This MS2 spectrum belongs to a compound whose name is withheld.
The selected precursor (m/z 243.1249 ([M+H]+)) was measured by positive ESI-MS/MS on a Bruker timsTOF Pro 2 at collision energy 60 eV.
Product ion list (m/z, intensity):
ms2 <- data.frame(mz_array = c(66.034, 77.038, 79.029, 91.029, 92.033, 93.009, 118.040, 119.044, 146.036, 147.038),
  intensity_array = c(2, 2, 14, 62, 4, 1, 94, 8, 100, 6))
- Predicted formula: C13H14N4O
- Give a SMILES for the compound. O=C(NC1CC1C1CC1)c1cnn2cccnc12
